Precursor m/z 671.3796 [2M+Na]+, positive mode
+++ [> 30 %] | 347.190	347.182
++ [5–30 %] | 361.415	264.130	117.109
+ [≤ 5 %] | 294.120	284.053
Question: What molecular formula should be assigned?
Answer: C19H24N4O
Question: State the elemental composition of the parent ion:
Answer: C38H48N8NaO2+
Question: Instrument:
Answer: Bruker timsTOF Pro 2
Question: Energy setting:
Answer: 60 eV
Question: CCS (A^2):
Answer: 278.6
